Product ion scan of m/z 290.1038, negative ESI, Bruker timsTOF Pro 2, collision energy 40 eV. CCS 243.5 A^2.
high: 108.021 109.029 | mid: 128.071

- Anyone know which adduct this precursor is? [M-H]-
- Possible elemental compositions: C15H17NO5 (+1.4 ppm), C12H18FNO6 (-2.5 ppm), C16H13N5O (-3.2 ppm), C14H18N3O2P (-8.9 ppm); 27 CHNOPSFCl formulas within 10 ppm
- Composition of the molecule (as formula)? C15H17NO5
- What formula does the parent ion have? C15H16NO5-
- Which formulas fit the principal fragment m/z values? 128.071 C6H10NO2-; 109.029 C6H5O2-; 108.021 C6H4O2-
- Double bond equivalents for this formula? 8
- What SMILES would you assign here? O=C(O)CN(CC1CC1)C(=O)C1COc2ccccc2O1
